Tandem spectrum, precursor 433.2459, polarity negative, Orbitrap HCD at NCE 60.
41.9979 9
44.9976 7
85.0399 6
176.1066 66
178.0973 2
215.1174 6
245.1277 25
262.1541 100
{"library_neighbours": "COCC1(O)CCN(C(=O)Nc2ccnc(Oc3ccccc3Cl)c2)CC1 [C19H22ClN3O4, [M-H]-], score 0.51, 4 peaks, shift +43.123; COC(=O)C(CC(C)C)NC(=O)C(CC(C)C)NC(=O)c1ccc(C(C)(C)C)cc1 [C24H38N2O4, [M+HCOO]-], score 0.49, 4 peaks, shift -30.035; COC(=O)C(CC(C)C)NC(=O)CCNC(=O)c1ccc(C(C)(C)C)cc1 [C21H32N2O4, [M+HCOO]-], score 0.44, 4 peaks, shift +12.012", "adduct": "[M+HCOO]-", "formula": "C21H32N4O3", "fragments": "176.1066 C9H12N4-; 41.9979 CNO-", "smiles": "c1cc(C(=O)NCCNC(=O)NC2CCCCC2)ccc1NC(=O)C(C)(C)C"}
